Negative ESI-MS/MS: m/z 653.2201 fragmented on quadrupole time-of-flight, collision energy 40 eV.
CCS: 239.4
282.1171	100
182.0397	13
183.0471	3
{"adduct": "[2M-H]-", "neutral_mass": "327.1140", "formula": "C15H21NO5S", "groups": "carboxylic acid, methoxy, sulfonamide, benzene ring, pyrrolidine", "smiles": "CC(C)(C(=O)O)c1ccc(S(=O)(=O)N2CCC(OC)C2)cc1", "name": "2-(4-{[(3R)-3-methoxypyrrolidin-1-yl]sulfonyl}phenyl)-2-methylpropanoic acid"}
